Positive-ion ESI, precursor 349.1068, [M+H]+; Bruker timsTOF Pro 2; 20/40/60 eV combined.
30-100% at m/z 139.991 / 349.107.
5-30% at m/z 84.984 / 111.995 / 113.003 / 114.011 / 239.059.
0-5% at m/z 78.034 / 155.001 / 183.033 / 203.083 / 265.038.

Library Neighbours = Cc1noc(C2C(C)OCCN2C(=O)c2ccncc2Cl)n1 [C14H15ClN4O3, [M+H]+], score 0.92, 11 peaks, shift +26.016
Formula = C16H17ClN4O3
Rdbe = 10
Smiles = CC1OCCN(C(=O)c2ccncc2Cl)C1c1nc(C2CC2)no1
Name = (2R,3S)-4-(3-chloropyridine-4-carbonyl)-3-(3-cyclopropyl-1,2,4-oxadiazol-5-yl)-2-methylmorpholine
